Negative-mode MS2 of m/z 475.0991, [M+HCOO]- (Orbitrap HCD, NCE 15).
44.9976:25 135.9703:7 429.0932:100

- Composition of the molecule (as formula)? C20H23BrN4O2
- Peak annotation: 429.0932 C20H22BrN4O2-
- What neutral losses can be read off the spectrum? CH2O2 (formic acid from the adduct) to 429.0932
- Record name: 1-(4-bromobenzoyl)-N-({5H,6H,7H,8H-imidazo[1,2-a]pyridin-3-yl}methyl)pyrrolidine-2-carboxamide
- Deduced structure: C1CC(C(=O)NCc2cnc3n2CCCC3)N(C(=O)c2ccc(Br)cc2)C1
